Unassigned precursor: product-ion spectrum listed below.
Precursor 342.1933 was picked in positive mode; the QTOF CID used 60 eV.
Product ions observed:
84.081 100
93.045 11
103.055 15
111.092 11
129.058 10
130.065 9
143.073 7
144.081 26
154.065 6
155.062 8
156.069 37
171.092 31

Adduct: [M+H]+
Precursor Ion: C18H24N5O2+
Diagnostic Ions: 84.081 = tetrahydropyridinium (piperidine type)
Formula: C18H23N5O2
Rdbe: 10
Groups: lactam, urea, benzene ring, pyrazole
Smiles: CC(NC(=O)NC1C(=O)NCCC1C)c1ccccc1-n1cccn1
